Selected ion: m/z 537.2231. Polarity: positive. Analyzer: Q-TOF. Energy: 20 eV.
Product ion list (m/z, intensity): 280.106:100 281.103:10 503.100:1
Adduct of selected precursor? [2M+Na]+. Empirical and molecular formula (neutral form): C14H15N3O2. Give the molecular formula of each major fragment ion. 280.106 C14H15N3NaO2+.
